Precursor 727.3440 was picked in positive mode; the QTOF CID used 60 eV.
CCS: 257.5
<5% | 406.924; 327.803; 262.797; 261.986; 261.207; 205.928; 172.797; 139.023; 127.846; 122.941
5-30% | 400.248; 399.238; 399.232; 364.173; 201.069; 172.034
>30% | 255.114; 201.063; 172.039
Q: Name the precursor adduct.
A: [2M+H]+
Q: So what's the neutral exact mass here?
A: 363.1695
Q: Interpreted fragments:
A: 255.114 C15H15N2O2+; 172.039 C10H6NO2+
Q: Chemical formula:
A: C20H21N5O2
Q: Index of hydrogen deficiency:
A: 13
Q: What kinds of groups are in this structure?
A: amide; benzene ring; piperidine
Q: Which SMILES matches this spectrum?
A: CN(c1cccnn1)C1CCN(C(=O)c2coc(-c3ccccc3)n2)CC1
